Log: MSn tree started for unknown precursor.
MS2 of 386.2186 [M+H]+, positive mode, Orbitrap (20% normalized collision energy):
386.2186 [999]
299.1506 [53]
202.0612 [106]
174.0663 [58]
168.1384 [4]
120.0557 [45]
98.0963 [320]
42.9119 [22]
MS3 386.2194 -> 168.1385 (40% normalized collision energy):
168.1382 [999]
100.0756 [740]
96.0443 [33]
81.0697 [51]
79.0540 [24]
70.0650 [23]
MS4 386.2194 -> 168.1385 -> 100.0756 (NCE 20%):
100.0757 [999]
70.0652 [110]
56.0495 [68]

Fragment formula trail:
C20H28N5O3+ -(C10H10N4O2)-> C10H18NO+ -(C5H8)-> C5H10NO+
FORMULA	C20H27N5O3
SMILES	O=C(CCc1nc(-c2ccccn2)no1)N1CCC(CN2CCOCC2)CC1
